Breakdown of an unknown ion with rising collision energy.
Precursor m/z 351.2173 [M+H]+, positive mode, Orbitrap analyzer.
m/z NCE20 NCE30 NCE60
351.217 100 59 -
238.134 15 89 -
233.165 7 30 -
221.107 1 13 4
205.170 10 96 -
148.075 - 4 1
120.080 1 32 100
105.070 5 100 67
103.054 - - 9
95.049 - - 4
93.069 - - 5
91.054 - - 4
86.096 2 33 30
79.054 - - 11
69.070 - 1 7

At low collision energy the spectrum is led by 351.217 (C21H27N4O+); at high energy, 120.080 (C8H10N+) takes over.
- Note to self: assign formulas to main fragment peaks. 238.134 C15H16N3+; 233.165 C14H21N2O+; 221.107 C15H13N2+; 205.170 C13H21N2+; 120.080 C8H10N+; 105.070 C8H9+; 86.096 C5H12N+; 79.054 C6H7+
- Elemental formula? C21H26N4O
- Canonical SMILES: CC(C)(C)C(N)C(=O)NCc1cccc(Cn2cnc3ccccc32)c1
